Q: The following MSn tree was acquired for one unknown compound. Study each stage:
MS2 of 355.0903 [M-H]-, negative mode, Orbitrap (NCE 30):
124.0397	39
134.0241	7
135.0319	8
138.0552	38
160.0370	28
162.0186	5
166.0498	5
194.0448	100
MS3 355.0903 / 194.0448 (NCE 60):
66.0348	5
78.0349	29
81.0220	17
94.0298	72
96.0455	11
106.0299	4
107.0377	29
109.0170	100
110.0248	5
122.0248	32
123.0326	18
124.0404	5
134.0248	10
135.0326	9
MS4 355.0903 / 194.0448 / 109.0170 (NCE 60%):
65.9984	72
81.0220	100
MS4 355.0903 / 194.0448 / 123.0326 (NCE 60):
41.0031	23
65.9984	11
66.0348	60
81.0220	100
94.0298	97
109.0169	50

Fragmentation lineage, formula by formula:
C16H14F3N2O4-, minus C7H6F3N gives C9H8NO4-, minus C4H5O2 gives C5H3NO2-
C16H14F3N2O4-, minus C7H6F3N gives C9H8NO4-, minus C3H3O2 gives C6H5NO2-
Q: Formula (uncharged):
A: C16H15F3N2O4
Q: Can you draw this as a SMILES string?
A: COc1cn(CC(=O)Nc2cccc(C(F)(F)F)c2)c(CO)cc1=O
